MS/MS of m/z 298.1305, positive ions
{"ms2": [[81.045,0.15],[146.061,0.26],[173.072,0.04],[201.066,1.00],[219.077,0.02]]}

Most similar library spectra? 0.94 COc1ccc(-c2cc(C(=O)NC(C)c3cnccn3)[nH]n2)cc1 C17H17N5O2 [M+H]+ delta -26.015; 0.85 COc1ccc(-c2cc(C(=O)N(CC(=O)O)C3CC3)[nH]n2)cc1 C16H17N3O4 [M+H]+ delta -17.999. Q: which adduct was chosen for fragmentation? [M+H]+. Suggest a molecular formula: C15H15N5O2. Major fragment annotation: 201.066 C11H9N2O2+; 173.072 C10H9N2O+; 81.045 C4H5N2+. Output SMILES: COc1ccc(-c2cc(C(=O)NCc3ncc[nH]3)[nH]n2)cc1. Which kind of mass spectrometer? Bruker timsTOF Pro 2. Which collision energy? 40 eV. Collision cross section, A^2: 177.2.
